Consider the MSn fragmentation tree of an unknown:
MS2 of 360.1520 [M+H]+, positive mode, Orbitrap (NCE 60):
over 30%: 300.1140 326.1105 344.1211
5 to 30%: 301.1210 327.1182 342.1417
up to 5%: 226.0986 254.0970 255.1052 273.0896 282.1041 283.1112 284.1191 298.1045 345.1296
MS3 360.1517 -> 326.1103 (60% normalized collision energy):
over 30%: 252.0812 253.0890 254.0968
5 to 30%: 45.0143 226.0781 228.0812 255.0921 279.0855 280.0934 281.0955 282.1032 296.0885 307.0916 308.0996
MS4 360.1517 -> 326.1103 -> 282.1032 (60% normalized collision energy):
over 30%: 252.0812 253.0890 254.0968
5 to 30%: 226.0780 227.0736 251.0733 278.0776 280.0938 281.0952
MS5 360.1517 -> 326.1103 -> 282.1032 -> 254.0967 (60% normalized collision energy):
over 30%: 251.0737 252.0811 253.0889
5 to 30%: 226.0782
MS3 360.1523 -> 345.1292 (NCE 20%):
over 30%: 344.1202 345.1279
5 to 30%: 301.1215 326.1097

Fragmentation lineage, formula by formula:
C20H19BN3O3+ -(CH6O)-> C19H13BN3O2+ -(BHO2)-> C19H12N3+ -(N2)-> C19H12N+
C20H19BN3O3+ -(CH3)-> C19H16BN3O3+
Which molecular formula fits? C20H18BN3O3
Which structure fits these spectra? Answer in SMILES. c12c(-c3cccc(B(O)O)c3OC)nc3ccc4[nH]ncc4c3c1CCC2
